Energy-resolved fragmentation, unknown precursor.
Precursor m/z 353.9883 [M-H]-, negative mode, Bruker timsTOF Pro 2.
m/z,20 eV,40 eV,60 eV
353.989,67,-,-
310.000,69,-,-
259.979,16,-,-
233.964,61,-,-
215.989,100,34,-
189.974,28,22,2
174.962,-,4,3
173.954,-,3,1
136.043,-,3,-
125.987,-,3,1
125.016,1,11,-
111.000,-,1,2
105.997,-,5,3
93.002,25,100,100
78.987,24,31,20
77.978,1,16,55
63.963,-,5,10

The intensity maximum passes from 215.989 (C8H7ClNO2S-) at low energy to 93.002 (C2H5O2S-) at high energy.
Q: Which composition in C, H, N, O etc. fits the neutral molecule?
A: C11H14ClNO6S2
Q: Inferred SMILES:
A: CC(CS(C)(=O)=O)NS(=O)(=O)c1cc(Cl)cc(C(=O)O)c1
